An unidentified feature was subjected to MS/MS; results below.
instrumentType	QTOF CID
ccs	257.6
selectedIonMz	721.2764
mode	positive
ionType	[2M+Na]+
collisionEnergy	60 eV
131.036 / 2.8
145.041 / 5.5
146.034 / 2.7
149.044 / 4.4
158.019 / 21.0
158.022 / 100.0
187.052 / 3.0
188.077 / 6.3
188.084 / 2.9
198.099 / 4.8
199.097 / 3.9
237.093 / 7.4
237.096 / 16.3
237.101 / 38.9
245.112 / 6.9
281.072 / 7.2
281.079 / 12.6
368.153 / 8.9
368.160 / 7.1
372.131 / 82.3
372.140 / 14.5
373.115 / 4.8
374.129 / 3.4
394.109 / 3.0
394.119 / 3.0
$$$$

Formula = C20H19N3O3
Name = N-{[2-(benzyloxy)pyridin-3-yl]methyl}-6-methyl-2-oxo-1,2-dihydropyridine-3-carboxamide
Smiles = Cc1ccc(C(=O)NCc2cccnc2OCc2ccccc2)c(=O)[nH]1
